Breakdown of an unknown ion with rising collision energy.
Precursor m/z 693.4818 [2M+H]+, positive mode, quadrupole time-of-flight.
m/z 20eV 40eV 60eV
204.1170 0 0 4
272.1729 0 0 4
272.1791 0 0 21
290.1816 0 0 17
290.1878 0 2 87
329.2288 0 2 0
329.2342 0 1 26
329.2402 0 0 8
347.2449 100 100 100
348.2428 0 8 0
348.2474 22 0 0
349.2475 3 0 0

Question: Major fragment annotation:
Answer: 347.2449 C19H31N4O2+; 329.2342 C19H29N4O+; 290.1878 C16H24N3O2+
Question: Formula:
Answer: C19H30N4O2
Question: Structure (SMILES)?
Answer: CN1CCN(c2cc(C(=O)NCCC3CCCCC3O)ccn2)CC1
